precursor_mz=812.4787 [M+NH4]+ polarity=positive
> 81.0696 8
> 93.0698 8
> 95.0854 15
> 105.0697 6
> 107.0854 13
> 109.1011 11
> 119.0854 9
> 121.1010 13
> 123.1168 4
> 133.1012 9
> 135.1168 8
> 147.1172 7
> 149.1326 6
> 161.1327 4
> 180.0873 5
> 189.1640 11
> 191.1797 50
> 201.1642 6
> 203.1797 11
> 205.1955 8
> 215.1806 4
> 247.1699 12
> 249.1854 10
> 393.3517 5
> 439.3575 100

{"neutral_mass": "794.4453", "formula": "C42H66O14", "precursor_ion": "C42H70NO14+", "fragments": "439.3575 C30H47O2+; 191.1797 C14H23+; 121.1010 C9H13+; 107.0854 C8H11+; 95.0854 C7H11+", "smiles": "CC1(C)CCC2(C(=O)OC3OC(CO)C(O)C(O)C3O)CCC3(C)C(=CCC4C5(C)CCC(OC6OC(C(=O)O)C(O)C(O)C6O)C(C)(C)C5CCC43C)C2C1", "name": "Wedelin", "reported_from": "Panax japonicus, Chenopodium quinoa, Panax stipuleanatus, Panax ginseng, among others", "instrument": "Orbitrap ID-X", "collision_energy": "NCE 15/20/60 merged"}
